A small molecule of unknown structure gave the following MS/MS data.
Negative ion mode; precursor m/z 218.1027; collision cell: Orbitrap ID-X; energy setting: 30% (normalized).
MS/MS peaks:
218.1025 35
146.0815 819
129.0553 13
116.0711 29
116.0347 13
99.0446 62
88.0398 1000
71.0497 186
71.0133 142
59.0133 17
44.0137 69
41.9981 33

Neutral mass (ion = [M-H]-): 218.1027 + 1.0073 = 219.1100 Da.
Only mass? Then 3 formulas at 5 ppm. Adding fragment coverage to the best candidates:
C10H18FNOS +3.0 ppm, 12%
C9H17NO5 -3.2 ppm, 100%
C5H13F4N5 -3.3 ppm, 0%
The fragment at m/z 88.0398 argues against C10H18FNOS, since only C9H17NO5 gives a fit, namely C3H6NO2-.
The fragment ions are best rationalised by C9H17NO5 (delta -3.2 ppm, RDBE 2).
What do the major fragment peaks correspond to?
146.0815 C6H12NO3-, loss of C3H4O2
99.0446 C5H7O2-, loss of C4H9NO3
88.0398 C3H6NO2-, loss of C6H10O3
71.0497 C4H7O-, loss of C5H9NO4
71.0133 C3H3O2-, loss of C6H13NO3
44.0137 CH2NO-, loss of C8H14O4
41.9981 CNO-, loss of C8H16O4; cyanate
Substructures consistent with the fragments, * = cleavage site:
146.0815 *NC(=O)C(O)C(C)(C)CO
99.0446 *C(=O)C(O)C(*)(C)C
88.0398 *NCCC(=O)O
71.0497 *C(C)(C)CO
The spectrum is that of pantothenic acid, C9H17NO5, SMILES CC(C)(CO)C(O)C(=O)NCCC(=O)O.
Predicted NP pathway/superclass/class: Amino acids and Peptides / Small peptides / Dipeptides
